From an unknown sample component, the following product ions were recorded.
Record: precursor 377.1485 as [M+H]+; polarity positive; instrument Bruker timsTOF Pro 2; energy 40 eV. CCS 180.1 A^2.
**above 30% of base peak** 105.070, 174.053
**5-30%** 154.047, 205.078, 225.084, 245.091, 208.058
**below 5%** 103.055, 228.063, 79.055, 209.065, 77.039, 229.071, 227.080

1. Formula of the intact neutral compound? C20H19F3N2O2
2. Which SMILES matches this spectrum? CC(C(=O)NC1CCN(c2ccccc2C(F)(F)F)C1=O)c1ccccc1
